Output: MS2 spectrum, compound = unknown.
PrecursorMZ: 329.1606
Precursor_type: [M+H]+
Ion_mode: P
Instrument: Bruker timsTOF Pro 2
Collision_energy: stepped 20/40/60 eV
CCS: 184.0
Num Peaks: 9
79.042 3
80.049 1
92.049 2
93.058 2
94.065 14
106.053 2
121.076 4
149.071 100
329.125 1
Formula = C17H20N4O3
Smiles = COc1ccc(NC(C)=O)c(NC(=O)c2ccc(N(C)C)nc2)c1
